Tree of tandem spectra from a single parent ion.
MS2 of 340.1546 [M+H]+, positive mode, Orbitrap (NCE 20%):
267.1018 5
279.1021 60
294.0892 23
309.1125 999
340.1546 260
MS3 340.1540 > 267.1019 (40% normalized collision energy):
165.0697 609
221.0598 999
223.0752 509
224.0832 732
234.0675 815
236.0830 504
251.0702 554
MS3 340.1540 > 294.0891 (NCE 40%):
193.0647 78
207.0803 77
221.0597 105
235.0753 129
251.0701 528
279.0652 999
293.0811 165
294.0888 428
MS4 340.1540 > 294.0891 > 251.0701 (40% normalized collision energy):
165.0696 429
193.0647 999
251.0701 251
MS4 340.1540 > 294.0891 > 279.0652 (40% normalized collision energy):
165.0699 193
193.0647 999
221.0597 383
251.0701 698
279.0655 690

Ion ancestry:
C20H22NO4+ -(C3H7NO)-> C17H15O3+
C20H22NO4+ -(C2H8N)-> C18H14O4+ -(C2H3O)-> C16H11O3+
C20H22NO4+ -(C2H8N)-> C18H14O4+ -(CH3)-> C17H11O4+
{"formula": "C20H21NO4", "class": "Alkaloids and derivatives / Aporphines", "smiles": "COc1ccc2c(c1OC)CC1c3c(cc4c(c3-2)OCO4)CCN1C", "name": "Crebanine", "main_genus": "Stephania"}
